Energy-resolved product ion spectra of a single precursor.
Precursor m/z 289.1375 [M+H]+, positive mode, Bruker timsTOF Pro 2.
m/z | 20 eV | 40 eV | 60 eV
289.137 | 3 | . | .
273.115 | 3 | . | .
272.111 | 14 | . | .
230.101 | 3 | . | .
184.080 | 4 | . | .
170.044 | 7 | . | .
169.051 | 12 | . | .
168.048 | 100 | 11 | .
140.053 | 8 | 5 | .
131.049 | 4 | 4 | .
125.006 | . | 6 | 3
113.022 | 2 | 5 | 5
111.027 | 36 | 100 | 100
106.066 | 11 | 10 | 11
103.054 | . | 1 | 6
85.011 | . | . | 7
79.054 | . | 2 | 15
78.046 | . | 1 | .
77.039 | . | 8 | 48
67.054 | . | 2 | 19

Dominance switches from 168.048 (C8H10NOS+) to 111.027 (C6H7S+) across the collision energy range.
{"fragments": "272.111 C16H18NOS+; 168.048 C8H10NOS+; 111.027 C6H7S+; 106.066 C7H8N+; 79.054 C6H7+; 77.039 C6H5+", "formula": "C16H20N2OS", "smiles": "CN(CCc1cccs1)C(=O)CC(N)c1ccccc1", "name": "3-amino-N-methyl-3-phenyl-N-[2-(thiophen-2-yl)ethyl]propanamide"}
